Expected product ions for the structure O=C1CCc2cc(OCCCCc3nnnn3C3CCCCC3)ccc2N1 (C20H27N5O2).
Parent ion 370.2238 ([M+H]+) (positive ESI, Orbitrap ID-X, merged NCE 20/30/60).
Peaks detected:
strong (>30%): 125.082 [C5H9N4+] 288.146 [C14H18N5O2+]
medium (5-30%): 55.018 [C3H3O+] 55.029 55.054 [C4H7+] 69.045 82.065 98.084 148.076 [C9H10NO+] 164.071 [C9H10NO2+] 174.092 [C11H12NO+] 176.071 [C10H10NO2+] 202.086 [C12H12NO2+] 218.118 [C13H16NO2+] 243.113 370.224 [C20H28N5O2+]
weak (<5%): 67.054 [C5H7+] 80.049 [C5H6N+] 134.060 [C8H8NO+] 207.161 [C11H19N4+]
